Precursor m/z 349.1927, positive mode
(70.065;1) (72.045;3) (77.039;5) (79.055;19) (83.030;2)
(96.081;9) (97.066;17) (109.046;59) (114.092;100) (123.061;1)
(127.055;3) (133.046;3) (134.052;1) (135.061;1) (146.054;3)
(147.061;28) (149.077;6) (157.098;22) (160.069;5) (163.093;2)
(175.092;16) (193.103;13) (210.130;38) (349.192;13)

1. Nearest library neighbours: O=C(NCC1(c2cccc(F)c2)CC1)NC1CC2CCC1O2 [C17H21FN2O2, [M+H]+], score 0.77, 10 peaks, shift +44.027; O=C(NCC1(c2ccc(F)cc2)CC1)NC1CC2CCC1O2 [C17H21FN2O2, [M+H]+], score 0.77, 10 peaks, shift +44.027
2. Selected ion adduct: [M+H]+
3. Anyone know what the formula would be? C19H25FN2O3
4. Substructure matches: urea; benzene ring; aryl fluoride
5. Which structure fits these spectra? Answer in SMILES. O=C(NC1CC2CCC1O2)NC1(Cc2ccc(F)cc2)CCOCC1
6. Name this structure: 1-{4-[(4-fluorophenyl)methyl]oxan-4-yl}-3-[(1S,2R,4R)-7-oxabicyclo[2.2.1]heptan-2-yl]urea
7. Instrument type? Bruker timsTOF Pro 2
8. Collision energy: 20/40/60 eV combined
9. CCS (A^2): 176.8
